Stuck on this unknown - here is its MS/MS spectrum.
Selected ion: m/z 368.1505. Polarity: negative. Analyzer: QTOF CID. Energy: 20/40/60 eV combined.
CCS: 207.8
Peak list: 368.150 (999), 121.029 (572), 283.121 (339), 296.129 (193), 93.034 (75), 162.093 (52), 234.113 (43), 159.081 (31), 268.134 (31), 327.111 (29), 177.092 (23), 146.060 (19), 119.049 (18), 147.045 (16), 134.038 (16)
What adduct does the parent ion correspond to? [M-H]-. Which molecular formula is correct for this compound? C21H23NO5. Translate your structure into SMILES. CN(Cc1ccc(C(=O)O)cc1)C(=O)CCc1ccc2c(c1)OCCCO2. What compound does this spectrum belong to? 4-{[3-(3,4-dihydro-2H-1,5-benzodioxepin-7-yl)-N-methylpropanamido]methyl}benzoic acid.
